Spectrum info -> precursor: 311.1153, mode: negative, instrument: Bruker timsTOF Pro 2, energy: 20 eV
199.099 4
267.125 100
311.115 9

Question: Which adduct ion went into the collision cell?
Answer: [M-H]-
Question: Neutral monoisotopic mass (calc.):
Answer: 312.1222
Question: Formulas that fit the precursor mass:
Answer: C16H16N4O3 (+1.1 ppm), C12H20F3N2O2P (+3.6 ppm), C13H23ClF2N2S (-4.1 ppm), C14H21N2O4P (-4.2 ppm), C13H20N4O3S (-9.7 ppm); 41 CHNOPSFCl formulas within 10 ppm
Question: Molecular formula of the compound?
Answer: C16H16N4O3
Question: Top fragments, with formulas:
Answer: 267.125 C15H15N4O-; 199.099 C11H11N4-
Question: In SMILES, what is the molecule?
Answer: O=C(O)C1(C(=O)Nc2cccc(-c3nc(C4CC4)n[nH]3)c2)CC1
